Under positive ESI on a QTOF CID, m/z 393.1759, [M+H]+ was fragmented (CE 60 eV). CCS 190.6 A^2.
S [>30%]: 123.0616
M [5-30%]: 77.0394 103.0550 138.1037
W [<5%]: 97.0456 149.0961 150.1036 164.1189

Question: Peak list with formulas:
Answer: 123.0616 C8H8F+, 97.0456 C6H6F+
Question: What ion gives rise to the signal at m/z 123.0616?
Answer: C8H8F+
Question: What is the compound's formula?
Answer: C19H25FN4O2S
Question: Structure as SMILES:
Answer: Cc1ccc(CS(=O)(=O)N2CCN(c3nccc(C(C)C)n3)CC2)cc1F
Question: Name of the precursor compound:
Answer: 2-{4-[(3-fluoro-4-methylphenyl)methanesulfonyl]piperazin-1-yl}-4-(propan-2-yl)pyrimidine
